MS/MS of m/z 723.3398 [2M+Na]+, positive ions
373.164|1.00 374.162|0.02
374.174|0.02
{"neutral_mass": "350.1743", "formula": "C20H22N4O2", "precursor_ion": "C40H44N8NaO4+", "instrument": "Bruker timsTOF Pro 2", "collision_energy": "60 eV", "ccs": "269.3"}
